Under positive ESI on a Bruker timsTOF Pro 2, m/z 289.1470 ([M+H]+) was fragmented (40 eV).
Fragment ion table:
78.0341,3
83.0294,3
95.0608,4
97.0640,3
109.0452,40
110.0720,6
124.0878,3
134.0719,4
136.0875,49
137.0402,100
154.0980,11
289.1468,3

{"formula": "C15H17FN4O", "name": "3-fluoro-4-methyl-N-{3-methyl-5H,6H,7H,8H-[1,2,4]triazolo[4,3-a]pyridin-6-yl}benzamide", "smiles": "Cc1ccc(C(=O)NC2CCc3nnc(C)n3C2)cc1F"}
